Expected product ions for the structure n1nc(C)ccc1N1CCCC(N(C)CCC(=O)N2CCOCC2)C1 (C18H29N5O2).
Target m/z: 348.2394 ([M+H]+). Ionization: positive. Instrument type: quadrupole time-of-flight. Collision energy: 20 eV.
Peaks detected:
{348.2398, 1.00};{176.1187, 0.59};{219.1609, 0.38};{207.1610, 0.22}
CCS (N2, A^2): 180.2
